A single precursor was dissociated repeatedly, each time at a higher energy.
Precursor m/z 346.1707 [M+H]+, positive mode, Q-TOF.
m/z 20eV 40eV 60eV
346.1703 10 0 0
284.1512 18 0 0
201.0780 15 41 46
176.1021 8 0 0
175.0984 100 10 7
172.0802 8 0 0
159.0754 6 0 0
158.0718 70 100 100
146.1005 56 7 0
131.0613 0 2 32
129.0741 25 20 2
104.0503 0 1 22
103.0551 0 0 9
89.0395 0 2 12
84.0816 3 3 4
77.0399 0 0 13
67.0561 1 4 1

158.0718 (C9H8N3+) becomes the base peak at high energy, while 175.0984 (C9H11N4+) holds that role at low energy.
State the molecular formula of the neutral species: C17H23N5OS. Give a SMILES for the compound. CCSC1CCC(NC(=O)NCc2cccc(-n3cncn3)c2)C1. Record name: 3-[3-(ethylsulfanyl)cyclopentyl]-1-{[3-(1H-1,2,4-triazol-1-yl)phenyl]methyl}urea.
